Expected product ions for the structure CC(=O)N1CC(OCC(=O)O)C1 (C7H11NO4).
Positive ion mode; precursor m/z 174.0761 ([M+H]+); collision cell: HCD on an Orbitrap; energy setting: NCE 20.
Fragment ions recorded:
strong (>30%): 56.0492 [C3H6N+] 57.0332 [C3H5O+] 116.0703 [C5H10NO2+] 132.0652 [C5H10NO3+] 174.0760 [C7H12NO4+]
medium (5-30%): 43.0176 [C2H3O+] 44.0493 [C2H6N+] 60.0441 [C2H6NO+] 72.0440 [C3H6NO+] 74.0597 [C3H8NO+] 86.0597 [C4H8NO+] 87.0436 [C4H7O2+] 98.0596 [C5H8NO+] 104.0702 [C4H10NO2+] 115.0386 [C5H7O3+] 156.0653 [C7H10NO3+]
